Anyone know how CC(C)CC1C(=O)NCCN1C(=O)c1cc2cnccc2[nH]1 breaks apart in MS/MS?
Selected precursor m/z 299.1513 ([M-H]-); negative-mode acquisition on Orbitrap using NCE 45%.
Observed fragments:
117.0452 100
160.0509 96
212.0457 61
41.9981 61
142.0404 45
255.1005 24
281.1400 9
116.0375 9
299.1510 7
256.1447 7
224.0695 6
238.1340 6
184.0507 4
132.0322 4
228.1136 4
186.0667 4
155.0819 4
144.0323 4
171.0553 2
